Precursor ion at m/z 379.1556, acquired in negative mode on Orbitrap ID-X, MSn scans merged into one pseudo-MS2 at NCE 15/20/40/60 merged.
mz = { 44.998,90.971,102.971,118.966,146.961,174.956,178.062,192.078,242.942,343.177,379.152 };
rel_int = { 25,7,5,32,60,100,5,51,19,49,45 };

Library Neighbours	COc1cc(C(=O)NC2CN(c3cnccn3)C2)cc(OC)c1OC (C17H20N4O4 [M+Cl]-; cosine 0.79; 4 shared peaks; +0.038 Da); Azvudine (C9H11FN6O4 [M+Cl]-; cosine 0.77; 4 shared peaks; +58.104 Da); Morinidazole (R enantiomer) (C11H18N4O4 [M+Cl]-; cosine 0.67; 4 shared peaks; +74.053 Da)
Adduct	[M+Cl]-
Candidate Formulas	C9H26FN8O3P (+3.6 ppm), C18H24N4O3 (+3.9 ppm), C16H26F2N4S (+4.6 ppm), C14H30ClFN2O4 (-4.7 ppm); 21 CHNOPSFCl formulas within 5 ppm
Formula	C18H24N4O3
Fragments	192.078 C9H10N3O2-
Smiles	CCc1noc2nc(C)n(CC(=O)NCCC3=CCCCC3)c(=O)c12
